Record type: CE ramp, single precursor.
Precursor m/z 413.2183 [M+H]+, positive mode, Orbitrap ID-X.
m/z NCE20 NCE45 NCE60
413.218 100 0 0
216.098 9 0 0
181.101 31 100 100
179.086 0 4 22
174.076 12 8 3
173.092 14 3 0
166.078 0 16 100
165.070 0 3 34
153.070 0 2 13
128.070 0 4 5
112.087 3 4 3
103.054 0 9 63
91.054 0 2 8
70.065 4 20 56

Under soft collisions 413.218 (C22H29N4O4+) leads; under hard collisions 166.078 (C13H10+) leads.
Determine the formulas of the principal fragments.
181.101 C14H13+, 179.086 C14H11+, 174.076 C7H12NO4+, 166.078 C13H10+, 165.070 C13H9+, 103.054 C8H7+, 70.065 C4H8N+
Which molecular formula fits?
C22H28N4O4
Elucidated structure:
NC(N)=NCCCC(NC(=O)COCC(c1ccccc1)c1ccccc1)C(=O)O
